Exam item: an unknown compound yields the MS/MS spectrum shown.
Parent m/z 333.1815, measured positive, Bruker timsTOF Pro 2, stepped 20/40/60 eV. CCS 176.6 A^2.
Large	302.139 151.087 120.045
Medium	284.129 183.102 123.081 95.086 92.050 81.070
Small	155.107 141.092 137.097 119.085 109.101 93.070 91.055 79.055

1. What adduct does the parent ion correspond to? [M+H]+
2. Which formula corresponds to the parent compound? C18H24N2O4
3. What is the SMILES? CNC(=O)c1ccccc1NC(=O)CC1(CC(=O)O)CCCCC1
4. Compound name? 2-[1-({[2-(methylcarbamoyl)phenyl]carbamoyl}methyl)cyclohexyl]acetic acid
